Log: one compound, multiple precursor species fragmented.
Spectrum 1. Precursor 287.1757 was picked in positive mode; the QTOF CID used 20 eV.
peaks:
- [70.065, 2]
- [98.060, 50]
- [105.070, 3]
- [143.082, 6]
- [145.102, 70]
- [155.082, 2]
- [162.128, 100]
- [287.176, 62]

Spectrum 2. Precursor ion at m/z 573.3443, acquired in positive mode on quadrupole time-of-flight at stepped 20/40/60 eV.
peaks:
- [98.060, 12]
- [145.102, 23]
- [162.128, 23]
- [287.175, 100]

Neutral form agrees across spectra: 286.1684 from 287.1757 as [M+H]+; 286.1685 from 573.3443 as [2M+H]+.
- Neutral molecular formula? C17H22N2O2
- Determine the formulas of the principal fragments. from the [M+H]+ precursor, 162.128 C11H16N+; 145.102 C11H13+; 143.082 C6H11N2O2+; 98.060 C5H8NO+
- Compound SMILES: Cc1ccc(C2CCCN2C(=O)C2CCCC(=O)N2)cc1
